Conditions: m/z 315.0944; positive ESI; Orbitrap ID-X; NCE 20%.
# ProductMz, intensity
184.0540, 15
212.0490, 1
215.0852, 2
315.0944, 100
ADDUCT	[M+H]+
NEUTRAL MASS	314.0871
FORMULA	C12H18N4O2S2
RDBE	6
SMILES	Cc1nsc(N2CCOC(C(=O)N3CCSCC3)C2)n1
